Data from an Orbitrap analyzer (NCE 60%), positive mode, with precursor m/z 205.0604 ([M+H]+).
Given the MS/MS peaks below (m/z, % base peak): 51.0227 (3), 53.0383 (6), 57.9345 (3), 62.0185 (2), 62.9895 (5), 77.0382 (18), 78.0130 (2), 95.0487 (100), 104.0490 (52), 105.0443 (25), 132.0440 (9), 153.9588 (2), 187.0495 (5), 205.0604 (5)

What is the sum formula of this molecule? C10H8N2O3. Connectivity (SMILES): O=C(O)c1nn(-c2ccccc2)cc1O.
